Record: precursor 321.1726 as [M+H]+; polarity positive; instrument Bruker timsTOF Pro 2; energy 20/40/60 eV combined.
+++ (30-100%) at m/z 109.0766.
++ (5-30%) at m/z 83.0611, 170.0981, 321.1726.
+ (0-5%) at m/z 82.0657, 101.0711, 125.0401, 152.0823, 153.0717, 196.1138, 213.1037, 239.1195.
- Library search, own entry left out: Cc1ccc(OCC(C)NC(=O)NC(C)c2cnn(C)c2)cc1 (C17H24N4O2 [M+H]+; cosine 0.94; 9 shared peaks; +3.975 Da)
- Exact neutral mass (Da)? 320.1649
- Formula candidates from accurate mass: C16H21FN4O2 (+1.5 ppm), C16H24N4OS (-5.5 ppm), C12H17FN10 (+9.9 ppm); 29 CHNOPSFCl formulas within 10 ppm
- Deduce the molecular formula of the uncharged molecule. C16H21FN4O2
- What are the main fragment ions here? 239.1195 C12H16FN2O2+; 170.0981 C9H13FNO+; 153.0717 C9H10FO+; 152.0823 C7H10N3O+; 109.0766 C6H9N2+; 83.0611 C4H7N2+
- Which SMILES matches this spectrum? CC(COc1ccccc1F)NC(=O)NC(C)c1cnn(C)c1
